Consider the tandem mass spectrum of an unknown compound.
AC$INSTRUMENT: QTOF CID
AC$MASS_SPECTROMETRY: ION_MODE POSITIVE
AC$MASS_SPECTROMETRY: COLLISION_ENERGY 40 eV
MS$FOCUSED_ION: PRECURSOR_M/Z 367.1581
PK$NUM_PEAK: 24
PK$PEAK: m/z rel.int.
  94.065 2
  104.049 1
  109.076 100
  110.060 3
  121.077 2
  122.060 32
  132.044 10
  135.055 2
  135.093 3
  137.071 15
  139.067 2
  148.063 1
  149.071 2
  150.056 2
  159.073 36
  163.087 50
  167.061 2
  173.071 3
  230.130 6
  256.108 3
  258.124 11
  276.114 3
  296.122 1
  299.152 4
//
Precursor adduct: [M+H]+
State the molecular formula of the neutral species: C17H20F2N4O3
What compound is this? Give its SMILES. CNC(=O)COc1cccc(NC(=O)Cc2c(C)nn(C(F)F)c2C)c1
